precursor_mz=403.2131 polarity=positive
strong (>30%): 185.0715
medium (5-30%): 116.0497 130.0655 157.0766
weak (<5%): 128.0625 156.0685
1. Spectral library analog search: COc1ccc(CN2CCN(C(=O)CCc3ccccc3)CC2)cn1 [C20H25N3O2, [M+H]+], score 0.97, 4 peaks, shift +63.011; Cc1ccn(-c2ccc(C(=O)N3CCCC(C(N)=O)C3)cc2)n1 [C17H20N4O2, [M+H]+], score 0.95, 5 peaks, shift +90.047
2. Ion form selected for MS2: [M+H]+
3. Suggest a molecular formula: C24H26N4O2
4. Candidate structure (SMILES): c1cc(-n2ccc(C)n2)ccc1C(=O)Nc1ccc(C(=O)N2CCC(C)CC2)cc1
5. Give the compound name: 4-(3-methyl-1H-pyrazol-1-yl)-N-[4-(4-methylpiperidine-1-carbonyl)phenyl]benzamide
6. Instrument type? Bruker timsTOF Pro 2
7. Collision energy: 60 eV
8. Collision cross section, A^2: 196.5
